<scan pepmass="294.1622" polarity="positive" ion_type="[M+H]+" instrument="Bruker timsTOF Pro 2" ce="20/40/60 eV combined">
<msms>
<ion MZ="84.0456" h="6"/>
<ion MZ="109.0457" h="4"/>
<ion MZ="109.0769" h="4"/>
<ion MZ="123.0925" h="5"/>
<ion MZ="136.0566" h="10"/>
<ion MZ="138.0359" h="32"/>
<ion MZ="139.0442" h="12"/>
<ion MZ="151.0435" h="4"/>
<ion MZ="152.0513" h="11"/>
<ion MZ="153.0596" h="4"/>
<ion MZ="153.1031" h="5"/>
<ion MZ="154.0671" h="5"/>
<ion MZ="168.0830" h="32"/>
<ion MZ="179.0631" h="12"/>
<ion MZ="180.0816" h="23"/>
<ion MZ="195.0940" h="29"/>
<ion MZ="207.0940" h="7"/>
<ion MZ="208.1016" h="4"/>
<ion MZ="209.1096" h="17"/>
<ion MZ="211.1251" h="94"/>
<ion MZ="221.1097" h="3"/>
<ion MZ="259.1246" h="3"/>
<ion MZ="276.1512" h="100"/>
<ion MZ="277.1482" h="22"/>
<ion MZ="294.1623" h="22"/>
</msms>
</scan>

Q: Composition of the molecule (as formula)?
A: C15H20FN3O2
Q: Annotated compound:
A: 1-[4-(4-fluoro-2-methoxyphenyl)piperazine-1-carbonyl]cyclopropan-1-amine
Q: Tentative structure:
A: COc1cc(F)ccc1N1CCN(C(=O)C2(N)CC2)CC1
